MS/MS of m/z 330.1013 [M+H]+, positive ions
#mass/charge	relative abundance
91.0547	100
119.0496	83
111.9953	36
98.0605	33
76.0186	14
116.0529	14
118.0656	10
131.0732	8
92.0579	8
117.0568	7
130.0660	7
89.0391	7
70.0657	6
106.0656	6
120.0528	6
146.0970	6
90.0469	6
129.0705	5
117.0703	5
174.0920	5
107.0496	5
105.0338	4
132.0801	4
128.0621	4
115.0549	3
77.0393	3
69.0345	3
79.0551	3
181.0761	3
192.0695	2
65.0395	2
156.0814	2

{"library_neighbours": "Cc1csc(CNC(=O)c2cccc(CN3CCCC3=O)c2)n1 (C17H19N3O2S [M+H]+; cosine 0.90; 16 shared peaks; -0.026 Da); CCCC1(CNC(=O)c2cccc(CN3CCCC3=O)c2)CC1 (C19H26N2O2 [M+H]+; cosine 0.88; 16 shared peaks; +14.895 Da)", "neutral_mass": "329.0931", "formula": "C17H16ClN3O2", "fragments": "119.0496 C8H7O+; 111.9953 C5H3ClN+; 98.0605 C5H8NO+; 91.0547 C7H7+; 76.0186 C5H2N+", "smiles": "c1(C(=O)Nc2ccc(Cl)cn2)cccc(CN2CCCC2=O)c1", "instrument": "Bruker timsTOF Pro 2", "collision_energy": "60 eV", "ccs": "175.0"}
